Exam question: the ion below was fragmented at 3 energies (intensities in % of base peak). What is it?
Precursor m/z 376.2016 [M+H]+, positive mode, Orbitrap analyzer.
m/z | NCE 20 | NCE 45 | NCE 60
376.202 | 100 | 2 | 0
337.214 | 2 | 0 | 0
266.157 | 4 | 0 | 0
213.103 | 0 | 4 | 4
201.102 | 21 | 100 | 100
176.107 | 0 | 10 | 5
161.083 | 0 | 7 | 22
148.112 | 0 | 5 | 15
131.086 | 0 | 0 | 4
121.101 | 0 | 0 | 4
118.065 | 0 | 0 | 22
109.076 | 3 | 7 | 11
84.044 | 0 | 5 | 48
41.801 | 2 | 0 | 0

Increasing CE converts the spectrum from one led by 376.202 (C23H26N3O2+) to one led by 201.102 (C12H13N2O+).
- Anyone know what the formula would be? C23H25N3O2
- Structure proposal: Cc1ccc(-c2nc(C)cc(OCC(=O)Nc3c(C)cc(C)cc3C)n2)cc1
